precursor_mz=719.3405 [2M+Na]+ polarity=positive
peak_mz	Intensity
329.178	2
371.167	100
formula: C18H22F2N4O
instrument: Bruker timsTOF Pro 2
collision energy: 40 eV
ccs: 278.1
